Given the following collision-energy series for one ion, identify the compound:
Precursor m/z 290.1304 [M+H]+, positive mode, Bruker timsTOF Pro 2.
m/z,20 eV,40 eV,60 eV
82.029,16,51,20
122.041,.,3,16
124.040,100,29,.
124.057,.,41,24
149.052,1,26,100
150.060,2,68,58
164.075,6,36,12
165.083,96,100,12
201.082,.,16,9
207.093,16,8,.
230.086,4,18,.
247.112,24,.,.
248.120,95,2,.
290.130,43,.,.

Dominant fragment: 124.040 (C6H6NO2+) at low energy, 149.052 (C8H6FN2+) at high energy.
Q: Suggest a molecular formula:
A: C15H16FN3O2
Q: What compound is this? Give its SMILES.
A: Cc1noc(C)c1C(=O)N1CCN(C)c2ccc(F)cc21
Q: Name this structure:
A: 4-(3,5-dimethyl-1,2-oxazole-4-carbonyl)-6-fluoro-1-methyl-1,2,3,4-tetrahydroquinoxaline
